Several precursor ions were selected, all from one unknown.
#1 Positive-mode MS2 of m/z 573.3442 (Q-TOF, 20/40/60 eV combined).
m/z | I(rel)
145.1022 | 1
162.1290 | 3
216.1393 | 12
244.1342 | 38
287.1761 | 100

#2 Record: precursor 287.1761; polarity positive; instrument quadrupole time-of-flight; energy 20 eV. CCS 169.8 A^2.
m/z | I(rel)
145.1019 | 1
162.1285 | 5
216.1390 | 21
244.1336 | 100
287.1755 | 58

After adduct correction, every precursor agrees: 286.1685 from 573.3442 as [2M+H]+, 286.1688 from 287.1761 as [M+H]+.
formula	C17H22N2O2
fragments	from the [2M+H]+ precursor, 287.1761 C17H23N2O2+, 244.1342 C15H18NO2+, 216.1393 C14H18NO+, 162.1290 C11H16N+
smiles	N1(C)CC(C(=O)N2CCC(Cc3ccccc3)C2)CC1=O
name	4-(3-benzylpyrrolidine-1-carbonyl)-1-methylpyrrolidin-2-one
